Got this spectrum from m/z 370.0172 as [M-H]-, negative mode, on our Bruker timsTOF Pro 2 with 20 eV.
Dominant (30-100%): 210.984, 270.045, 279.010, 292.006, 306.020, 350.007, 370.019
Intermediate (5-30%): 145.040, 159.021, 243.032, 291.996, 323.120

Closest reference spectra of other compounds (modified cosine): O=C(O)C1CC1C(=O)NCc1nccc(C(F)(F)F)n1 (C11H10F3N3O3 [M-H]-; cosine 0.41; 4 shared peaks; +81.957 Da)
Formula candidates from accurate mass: C9H15ClF4N3O2PS (-0.7 ppm), C15H10N5O3PS (+0.8 ppm), C15H12Cl2FN3O3 (+1.4 ppm), C9H17F3NO5PS2 (+1.9 ppm), C14H15ClN3O3PS (-4.2 ppm); 160 CHNOPSFCl formulas within 10 ppm
Deduce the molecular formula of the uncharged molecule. C15H12Cl2FN3O3
Q: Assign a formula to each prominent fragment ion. 306.020 C14H10Cl2N3O-; 279.010 C13H9Cl2N2O-; 210.984 C9H5Cl2N2-
Single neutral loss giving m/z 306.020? CHFO2
Write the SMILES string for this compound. O=C(O)C(F)C1CN(C(=O)c2cnn(-c3ccc(Cl)cc3Cl)c2)C1
